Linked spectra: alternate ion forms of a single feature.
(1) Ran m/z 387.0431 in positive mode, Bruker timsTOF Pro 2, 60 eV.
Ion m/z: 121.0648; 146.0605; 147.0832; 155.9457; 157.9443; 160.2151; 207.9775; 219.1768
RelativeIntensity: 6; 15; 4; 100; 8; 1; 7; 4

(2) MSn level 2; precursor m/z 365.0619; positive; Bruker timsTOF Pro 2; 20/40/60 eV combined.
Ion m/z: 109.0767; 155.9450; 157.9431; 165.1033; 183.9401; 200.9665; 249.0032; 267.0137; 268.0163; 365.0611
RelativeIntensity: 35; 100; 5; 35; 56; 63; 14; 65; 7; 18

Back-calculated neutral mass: 364.0539 from 387.0431 as [M+Na]+; 364.0546 from 365.0619 as [M+H]+.
Formula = C15H17BrN4O2
Fragments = from the [M+H]+ precursor, 267.0137 C11H12BrN2O+, 200.9665 C6H6BrN2O+, 183.9401 C6H3BrNO+, 165.1033 C9H13N2O+, 155.9450 C5H3BrN+
Name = 5-bromo-N-[1-(5-ethyl-1,2,4-oxadiazol-3-yl)cyclopentyl]pyridine-2-carboxamide
Smiles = n1c(C2(NC(=O)c3ccc(Br)cn3)CCCC2)noc1CC
